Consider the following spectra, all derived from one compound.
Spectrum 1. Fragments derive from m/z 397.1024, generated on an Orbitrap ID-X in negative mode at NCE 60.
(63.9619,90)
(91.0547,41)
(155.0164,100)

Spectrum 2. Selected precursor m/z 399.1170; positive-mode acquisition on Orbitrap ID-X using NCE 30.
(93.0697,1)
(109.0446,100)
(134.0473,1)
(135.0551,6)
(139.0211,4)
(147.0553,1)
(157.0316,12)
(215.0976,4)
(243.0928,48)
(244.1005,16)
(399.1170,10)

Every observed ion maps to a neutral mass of 398.1097 from 397.1024 as [M-H]-; 398.1097 from 399.1170 as [M+H]+.
Question: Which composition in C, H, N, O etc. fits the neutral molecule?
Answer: C21H19FN2O3S
Question: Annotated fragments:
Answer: from the [M+H]+ precursor, 243.0928 C14H12FN2O+, 157.0316 C7H9O2S+, 139.0211 C7H7OS+, 135.0551 C7H7N2O+, 109.0446 C7H6F+
Question: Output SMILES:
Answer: O=S(=O)(NN=Cc1ccc(OCc2ccccc2F)cc1)c1ccc(C)cc1
Question: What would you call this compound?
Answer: N'-{4-[(2-fluorobenzyl)oxy]benzylidene}-4-methylbenzenesulfonohydrazide
